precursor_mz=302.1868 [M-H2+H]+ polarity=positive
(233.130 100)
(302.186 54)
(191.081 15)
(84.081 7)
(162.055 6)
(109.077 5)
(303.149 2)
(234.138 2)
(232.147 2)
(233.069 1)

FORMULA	C17H25N3O2
FRAGMENTS	233.130 C13H17N2O2+; 191.081 C10H11N2O2+; 162.055 C9H8NO2+; 109.077 C6H9N2+; 84.081 C5H10N+
SMILES	CC(CNC(=O)c1cc2c(cn1)OCCC2)CN1CCCC1
INSTRUMENT	Bruker timsTOF Pro 2
COLLISION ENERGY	20 eV
CCS	174.9
